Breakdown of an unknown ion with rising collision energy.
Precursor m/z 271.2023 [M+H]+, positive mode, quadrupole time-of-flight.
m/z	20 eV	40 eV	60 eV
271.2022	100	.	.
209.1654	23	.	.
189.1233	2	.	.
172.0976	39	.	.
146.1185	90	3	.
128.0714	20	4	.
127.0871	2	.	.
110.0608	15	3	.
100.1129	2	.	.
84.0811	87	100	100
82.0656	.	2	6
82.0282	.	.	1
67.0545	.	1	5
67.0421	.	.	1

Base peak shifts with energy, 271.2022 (C14H27N2O3+) first, then 84.0811 (C5H10N+) at the top of the ramp.
Give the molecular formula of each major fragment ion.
209.1654 C12H21N2O+; 172.0976 C8H14NO3+; 146.1185 C7H16NO2+; 128.0714 C6H10NO2+; 110.0608 C6H8NO+; 84.0811 C5H10N+
Give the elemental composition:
C14H26N2O3
Propose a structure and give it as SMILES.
CC1(CNC(=O)N2CCCC(OCCO)C2)CCC1
